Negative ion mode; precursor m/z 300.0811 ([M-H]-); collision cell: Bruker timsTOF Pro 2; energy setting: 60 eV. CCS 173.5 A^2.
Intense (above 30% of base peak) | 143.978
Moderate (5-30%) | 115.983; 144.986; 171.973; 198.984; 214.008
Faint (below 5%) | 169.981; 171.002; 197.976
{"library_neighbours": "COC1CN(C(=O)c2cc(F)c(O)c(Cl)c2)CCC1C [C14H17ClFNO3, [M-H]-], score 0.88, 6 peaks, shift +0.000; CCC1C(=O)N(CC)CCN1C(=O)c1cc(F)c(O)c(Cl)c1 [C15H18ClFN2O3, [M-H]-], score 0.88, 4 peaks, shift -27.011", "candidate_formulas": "C14H17ClFNO3 (+0.9 ppm), C12H19ClF3NS (+1.6 ppm), C10H18F2NO5P (-2.3 ppm), C10H13ClFN7O (+9.8 ppm); 44 CHNOPSFCl formulas within 10 ppm", "formula": "C14H17ClFNO3", "precursor_ion": "C14H16ClFNO3-", "fragments": "214.008 C9H6ClFNO2-; 171.973 C7H2ClFO2-; 143.978 C6H2ClFO-", "smiles": "COC1(C(C)NC(=O)c2cc(F)c(O)c(Cl)c2)CCC1", "name": "3-chloro-5-fluoro-4-hydroxy-N-[1-(1-methoxycyclobutyl)ethyl]benzamide"}
